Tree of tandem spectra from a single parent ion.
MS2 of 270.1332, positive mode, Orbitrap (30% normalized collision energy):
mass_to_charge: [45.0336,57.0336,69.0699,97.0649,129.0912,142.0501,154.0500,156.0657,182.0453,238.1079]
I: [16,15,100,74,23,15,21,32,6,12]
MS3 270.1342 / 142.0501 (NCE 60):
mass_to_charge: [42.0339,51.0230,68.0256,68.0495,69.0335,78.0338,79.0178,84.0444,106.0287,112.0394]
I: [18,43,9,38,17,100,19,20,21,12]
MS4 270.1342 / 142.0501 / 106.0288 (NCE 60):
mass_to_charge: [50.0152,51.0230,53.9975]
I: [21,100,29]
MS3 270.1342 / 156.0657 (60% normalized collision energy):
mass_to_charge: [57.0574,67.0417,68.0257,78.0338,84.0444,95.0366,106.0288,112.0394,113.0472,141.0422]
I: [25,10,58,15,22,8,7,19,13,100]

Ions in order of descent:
C13H20NO5+, minus C7H12O2 gives C6H8NO3+, minus H4O2 gives C6H4NO+
C13H20NO5+, minus C6H10O2 gives C7H10NO3+
Q: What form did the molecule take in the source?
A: [M+H]+
Q: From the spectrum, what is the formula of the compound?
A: C13H19NO5
Q: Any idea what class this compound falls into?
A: Pyridines and derivatives / Hydropyridines
Q: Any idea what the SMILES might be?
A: COC(O)(CC(C)C)C1Oc2cc(C)[nH]c(=O)c2O1
